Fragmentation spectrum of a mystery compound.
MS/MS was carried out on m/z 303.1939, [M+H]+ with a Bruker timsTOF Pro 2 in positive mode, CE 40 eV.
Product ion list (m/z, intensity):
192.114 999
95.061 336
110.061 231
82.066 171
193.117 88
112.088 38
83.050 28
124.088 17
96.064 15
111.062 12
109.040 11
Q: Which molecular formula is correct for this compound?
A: C15H22N6O
Q: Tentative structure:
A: c1(CN2CCC(c3nc(C4CC4)no3)C2)nnc(C)n1CC
